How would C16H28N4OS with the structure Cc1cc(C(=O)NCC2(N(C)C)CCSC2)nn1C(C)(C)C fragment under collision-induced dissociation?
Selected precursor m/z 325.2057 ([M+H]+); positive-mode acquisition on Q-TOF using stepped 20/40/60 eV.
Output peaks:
# >30%
99.0269 [C5H7S+],109.0403 [C5H5N2O+],280.1488 [C14H22N3OS+],325.2068 [C16H29N4OS+]
# 5-30%
138.0671 [C6H8N3O+],224.0860 [C10H14N3OS+]
# <5%
126.0671 [C5H8N3O+],144.0849 [C7H14NS+],165.1030 [C9H13N2O+],194.1298 [C10H16N3O+]
CCS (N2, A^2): 184.5
